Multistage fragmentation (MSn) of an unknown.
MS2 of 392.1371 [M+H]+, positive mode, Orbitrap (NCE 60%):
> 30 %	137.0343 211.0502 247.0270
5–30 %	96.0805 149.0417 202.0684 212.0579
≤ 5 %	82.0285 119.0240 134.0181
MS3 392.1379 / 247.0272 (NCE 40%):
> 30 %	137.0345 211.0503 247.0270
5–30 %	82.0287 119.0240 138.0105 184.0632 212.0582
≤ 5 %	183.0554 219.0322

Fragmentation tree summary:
C19H23ClN3O4+, minus C7H15NO2 gives C12H8ClN2O2+
Q: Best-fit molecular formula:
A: C19H22ClN3O4
Q: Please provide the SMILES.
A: COCC1(O)CCN(C(=O)Nc2ccnc(Oc3ccccc3Cl)c2)CC1
